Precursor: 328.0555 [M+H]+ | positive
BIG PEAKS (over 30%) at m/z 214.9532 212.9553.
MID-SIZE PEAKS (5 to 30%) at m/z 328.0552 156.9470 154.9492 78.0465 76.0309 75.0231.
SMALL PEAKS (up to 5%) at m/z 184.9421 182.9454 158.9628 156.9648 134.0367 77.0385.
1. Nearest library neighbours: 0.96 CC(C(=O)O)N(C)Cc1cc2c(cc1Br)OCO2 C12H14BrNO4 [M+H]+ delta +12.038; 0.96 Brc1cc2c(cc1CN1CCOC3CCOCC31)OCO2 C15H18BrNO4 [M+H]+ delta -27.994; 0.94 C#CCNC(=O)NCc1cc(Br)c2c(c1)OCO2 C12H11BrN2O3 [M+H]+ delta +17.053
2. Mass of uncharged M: 327.0470
3. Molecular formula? C14H18BrNO3
4. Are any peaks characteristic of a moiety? 77.0385 = phenyl
5. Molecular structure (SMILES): CC1CN(Cc2cc3c(cc2Br)OCO3)CC(C)O1
6. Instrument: Bruker timsTOF Pro 2
7. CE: stepped 20/40/60 eV
8. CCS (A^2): 163.4
